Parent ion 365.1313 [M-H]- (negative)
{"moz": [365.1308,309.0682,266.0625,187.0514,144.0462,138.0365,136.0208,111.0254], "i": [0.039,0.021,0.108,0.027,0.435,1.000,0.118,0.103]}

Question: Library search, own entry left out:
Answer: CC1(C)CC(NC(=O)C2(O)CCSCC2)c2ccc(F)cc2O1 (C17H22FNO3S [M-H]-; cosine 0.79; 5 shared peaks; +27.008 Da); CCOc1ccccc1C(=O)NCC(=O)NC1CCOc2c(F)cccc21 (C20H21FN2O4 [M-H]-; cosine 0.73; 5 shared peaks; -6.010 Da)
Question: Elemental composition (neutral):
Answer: C21H19FN2O3
Question: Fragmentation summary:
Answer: 138.0365 C7H5FNO-; 136.0208 C7H3FNO-; 111.0254 C6H4FO-
Question: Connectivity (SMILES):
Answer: CC1(C)CC(NC(=O)c2c[nH]c(=O)c3ccccc23)c2ccc(F)cc2O1
Question: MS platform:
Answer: Bruker timsTOF Pro 2
Question: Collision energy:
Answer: 40 eV
Question: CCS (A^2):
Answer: 195.6
